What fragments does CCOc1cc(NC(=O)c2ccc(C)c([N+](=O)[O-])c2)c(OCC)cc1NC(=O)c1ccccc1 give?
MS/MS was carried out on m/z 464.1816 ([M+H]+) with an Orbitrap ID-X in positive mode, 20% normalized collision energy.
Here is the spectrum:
tall [over 30%]: 105.033
medium [5 to 30%]: 342.144; 343.152
short [up to 5%]: 283.144; 300.146; 464.181
